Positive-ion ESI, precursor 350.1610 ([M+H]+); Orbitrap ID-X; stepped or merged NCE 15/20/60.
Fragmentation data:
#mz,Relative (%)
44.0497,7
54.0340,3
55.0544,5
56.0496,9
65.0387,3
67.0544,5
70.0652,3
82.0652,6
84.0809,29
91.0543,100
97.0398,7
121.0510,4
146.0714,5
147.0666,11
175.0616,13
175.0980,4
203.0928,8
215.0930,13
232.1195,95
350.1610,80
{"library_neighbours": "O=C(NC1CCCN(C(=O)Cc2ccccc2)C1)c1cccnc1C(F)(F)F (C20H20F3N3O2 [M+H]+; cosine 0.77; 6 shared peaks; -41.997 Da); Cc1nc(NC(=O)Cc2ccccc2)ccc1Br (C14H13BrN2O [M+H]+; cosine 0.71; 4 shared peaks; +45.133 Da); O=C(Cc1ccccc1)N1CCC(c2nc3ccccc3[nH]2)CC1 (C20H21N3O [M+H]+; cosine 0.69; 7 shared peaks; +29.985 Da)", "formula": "C19H19N5O2", "rdbe": "13", "smiles": "O=C(Cc1ccccc1)N1CCCC(c2nc(-c3cnccn3)no2)C1"}
